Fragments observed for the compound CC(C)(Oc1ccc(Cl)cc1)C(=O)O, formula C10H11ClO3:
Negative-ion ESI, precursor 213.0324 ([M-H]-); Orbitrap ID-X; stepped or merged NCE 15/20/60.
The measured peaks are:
85.0291: 26% "C4H5O2-"
126.9950: 100% "C6H4ClO-"
213.0320: 5% "C10H10ClO3-"
